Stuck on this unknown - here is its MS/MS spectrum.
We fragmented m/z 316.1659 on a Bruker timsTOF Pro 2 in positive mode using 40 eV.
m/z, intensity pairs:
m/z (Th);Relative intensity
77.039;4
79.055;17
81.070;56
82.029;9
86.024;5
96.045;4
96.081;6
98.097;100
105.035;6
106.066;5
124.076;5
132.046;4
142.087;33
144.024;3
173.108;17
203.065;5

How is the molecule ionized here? [M+H]+. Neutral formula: C17H21N3O3. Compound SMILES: c1(-c2onc(C)c2NC(=O)N2CC(C)CC(O)C2)ccccc1.
